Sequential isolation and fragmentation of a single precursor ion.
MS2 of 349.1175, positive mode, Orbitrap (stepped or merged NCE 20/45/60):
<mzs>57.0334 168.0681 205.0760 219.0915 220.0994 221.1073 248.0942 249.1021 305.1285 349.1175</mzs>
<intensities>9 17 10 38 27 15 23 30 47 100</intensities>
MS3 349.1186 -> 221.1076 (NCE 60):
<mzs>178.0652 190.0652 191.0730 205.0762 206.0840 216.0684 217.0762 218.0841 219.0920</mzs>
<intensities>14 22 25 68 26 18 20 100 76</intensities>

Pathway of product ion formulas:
C20H17N2O4+ -(C5H4O4)-> C15H13N2+
ADDUCT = [M+H]+
FORMULA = C20H16N2O4
SMILES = CCC1(O)C(=O)OCc2c1cc1n(c2=O)Cc2cc3ccccc3nc2-1
NAME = camptothecin
